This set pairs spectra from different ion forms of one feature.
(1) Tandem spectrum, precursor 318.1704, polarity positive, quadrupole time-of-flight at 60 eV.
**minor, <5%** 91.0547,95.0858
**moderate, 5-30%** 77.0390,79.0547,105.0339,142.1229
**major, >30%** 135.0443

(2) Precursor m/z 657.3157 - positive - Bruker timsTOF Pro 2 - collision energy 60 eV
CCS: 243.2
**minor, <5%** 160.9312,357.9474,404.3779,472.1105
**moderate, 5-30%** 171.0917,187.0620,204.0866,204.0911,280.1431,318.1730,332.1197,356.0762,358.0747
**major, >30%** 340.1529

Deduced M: 317.1631 from 318.1704 as [M+H]+; 317.1632 from 657.3157 as [2M+Na]+.
Determine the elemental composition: C18H23NO4. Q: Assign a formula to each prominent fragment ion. from the [M+H]+ precursor, 142.1229 C8H16NO+, 135.0443 C8H7O2+, 105.0339 C7H5O+, 79.0547 C6H7+, 77.0390 C6H5+. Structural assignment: O=C(CCc1ccc2c(c1)OCO2)N1CCC2(CCOCC2)C1. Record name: 3-(1,3-dioxaindan-5-yl)-1-{8-oxa-2-azaspiro[4.5]decan-2-yl}propan-1-one.
